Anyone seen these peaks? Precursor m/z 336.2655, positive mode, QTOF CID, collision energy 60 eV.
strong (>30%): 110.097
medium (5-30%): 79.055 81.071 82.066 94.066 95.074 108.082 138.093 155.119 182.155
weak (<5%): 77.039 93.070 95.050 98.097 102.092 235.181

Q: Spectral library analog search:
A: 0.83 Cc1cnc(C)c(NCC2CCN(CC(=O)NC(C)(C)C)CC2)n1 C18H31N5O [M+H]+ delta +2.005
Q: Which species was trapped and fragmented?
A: [M+H]+
Q: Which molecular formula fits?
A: C19H33N3O2
Q: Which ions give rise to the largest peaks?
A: 138.093 C8H12NO+, 110.097 C7H12N+, 95.074 C6H9N+, 82.066 C5H8N+, 81.071 C6H9+
Q: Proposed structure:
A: CC(C)(C)C(=O)NC1CCCC1CNC(=O)C1CN2CCC1CC2
